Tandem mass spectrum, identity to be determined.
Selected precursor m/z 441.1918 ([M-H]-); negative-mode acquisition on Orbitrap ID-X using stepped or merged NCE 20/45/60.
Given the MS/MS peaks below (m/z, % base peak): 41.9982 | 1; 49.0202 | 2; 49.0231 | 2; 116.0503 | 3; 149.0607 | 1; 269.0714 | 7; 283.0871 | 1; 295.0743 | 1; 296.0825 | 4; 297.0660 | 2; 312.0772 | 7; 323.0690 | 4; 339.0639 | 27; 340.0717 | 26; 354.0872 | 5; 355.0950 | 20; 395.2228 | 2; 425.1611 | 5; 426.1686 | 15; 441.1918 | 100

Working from [M-H]-: M = 441.1918 + 1.0073 = 442.1991 Da.
Mass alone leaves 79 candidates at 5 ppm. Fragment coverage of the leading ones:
C22H30F3N2O2P -1.4 ppm, 75%
C18H30N6O5S -1.7 ppm, 87%
C23H30ClF3N2O -1.8 ppm, 81%
C19H36Cl2N2O5 -2.4 ppm, 82%
C26H26N4O3 -3.2 ppm, 95%
Going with C26H26N4O3 here - most fragments fit it, -3.2 ppm off, RDBE 16.
Explained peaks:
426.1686 C25H22N4O3-, loss of a methyl radical (CH3)
425.1611 C25H21N4O3-, loss of CH4
355.0950 C21H13N3O3-, loss of C5H12N
354.0872 C21H12N3O3-, loss of C5H13N
340.0717 C20H10N3O3-, loss of C6H15N
339.0639 C20H9N3O3-, loss of C6H16N
312.0772 C19H10N3O2-, loss of C7H15NO
296.0825 C19H10N3O-, loss of C7H15NO2
116.0503 C8H6N-, loss of C18H19N3O3
Structural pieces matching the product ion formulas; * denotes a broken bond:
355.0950 *n1cc(C2=C(c3c[nH]c4ccccc34)C(=O)NC2=O)c2cc(OC)ccc21
354.0872 *n1cc(C2=C(c3c[nH]c4ccccc34)C(=O)NC2=O)c2cc(OC)ccc21
340.0717 *Oc1ccc2c(c1)c(C1=C(c3c[nH]c4ccccc34)C(=O)NC1=O)cn2*
339.0639 *Oc1ccc2c(c1)c(C1=C(c3c[nH]c4ccccc34)C(=O)NC1=O)cn2*
Confirmed: COc1ccc2c(c1)c(C1=C(c3c[nH]c4ccccc34)C(=O)NC1=O)cn2CCCN(C)C (C26H26N4O3).
Identify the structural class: Organoheterocyclic compounds > Indoles and derivatives > N-alkylindoles
